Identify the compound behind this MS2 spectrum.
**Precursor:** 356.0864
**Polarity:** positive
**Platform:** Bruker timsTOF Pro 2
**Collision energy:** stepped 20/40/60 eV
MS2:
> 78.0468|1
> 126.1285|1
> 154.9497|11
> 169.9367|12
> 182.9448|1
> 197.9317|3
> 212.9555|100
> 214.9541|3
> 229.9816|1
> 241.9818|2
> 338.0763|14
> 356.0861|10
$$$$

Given [M+H]+, one obtains M = 356.0864 - 1.0073 = 355.0791 Da.
Elemental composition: C16H22BrNO3, +2.3 ppm, RDBE 6.
The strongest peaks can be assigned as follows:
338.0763 C16H21BrNO2+, loss of water (H2O)
212.9555 C8H6BrO2+, loss of C8H17NO
169.9367 C6H3BrO+, loss of C10H20NO2
154.9497 C6H4Br+, loss of C10H19NO3
Fragment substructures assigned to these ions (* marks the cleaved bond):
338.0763 *C(CNC(=O)c1ccc(Br)cc1OC)C1CCCCC1
212.9555 *C(=O)c1ccc(Br)cc1OC
169.9367 *Oc1cc(Br)ccc1*
154.9497 *c1ccc(Br)cc1*
The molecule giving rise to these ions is COc1cc(Br)ccc1C(=O)NCC(O)C1CCCCC1 (C16H22BrNO3).
